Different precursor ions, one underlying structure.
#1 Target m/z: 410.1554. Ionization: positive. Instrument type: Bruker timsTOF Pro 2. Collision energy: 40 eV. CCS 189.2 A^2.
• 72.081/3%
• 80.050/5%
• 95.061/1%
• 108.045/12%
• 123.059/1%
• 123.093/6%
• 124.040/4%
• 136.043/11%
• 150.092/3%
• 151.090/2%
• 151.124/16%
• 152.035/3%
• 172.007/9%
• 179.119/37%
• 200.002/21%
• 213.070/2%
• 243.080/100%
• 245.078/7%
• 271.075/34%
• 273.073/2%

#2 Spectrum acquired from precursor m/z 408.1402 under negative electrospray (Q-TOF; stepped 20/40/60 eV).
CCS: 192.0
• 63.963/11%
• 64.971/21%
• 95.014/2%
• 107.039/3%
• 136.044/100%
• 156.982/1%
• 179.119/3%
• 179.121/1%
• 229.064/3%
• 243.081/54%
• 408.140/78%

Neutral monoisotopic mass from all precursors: 409.1481 from 410.1554 as [M+H]+, 409.1475 from 408.1402 as [M-H]-.
Anyone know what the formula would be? C19H24FN3O4S
Formula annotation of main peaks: from the [M+H]+ precursor, 271.075 C11H15N2O4S+; 243.080 C10H15N2O3S+; 200.002 C7H6NO4S+; 172.007 C6H6NO3S+; 136.043 C4H10NO2S+
Any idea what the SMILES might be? CCN(CC)S(=O)(=O)c1ccc(=O)n(CC(=O)NCCc2ccc(F)cc2)c1
